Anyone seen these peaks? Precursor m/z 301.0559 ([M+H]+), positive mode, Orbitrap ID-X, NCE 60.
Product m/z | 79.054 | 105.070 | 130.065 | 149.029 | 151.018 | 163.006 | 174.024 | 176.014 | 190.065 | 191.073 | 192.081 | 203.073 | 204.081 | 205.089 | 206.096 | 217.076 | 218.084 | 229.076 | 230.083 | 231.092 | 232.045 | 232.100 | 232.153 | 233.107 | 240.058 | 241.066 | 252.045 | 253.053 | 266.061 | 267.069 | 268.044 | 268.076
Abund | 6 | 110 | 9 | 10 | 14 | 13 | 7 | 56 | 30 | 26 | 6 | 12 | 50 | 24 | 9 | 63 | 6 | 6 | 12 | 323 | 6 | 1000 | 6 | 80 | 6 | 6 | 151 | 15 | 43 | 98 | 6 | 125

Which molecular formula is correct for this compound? C16H13ClN2S. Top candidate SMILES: C1N=C(c2ccccc2C)c2cc(Cl)ccc2NC1=S.
